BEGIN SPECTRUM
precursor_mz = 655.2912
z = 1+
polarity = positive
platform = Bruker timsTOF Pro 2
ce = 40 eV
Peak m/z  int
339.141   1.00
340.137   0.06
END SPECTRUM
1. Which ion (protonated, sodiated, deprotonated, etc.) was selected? [2M+Na]+
2. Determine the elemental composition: C14H19F3N4O
3. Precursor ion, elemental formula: C28H38F6N8NaO2+
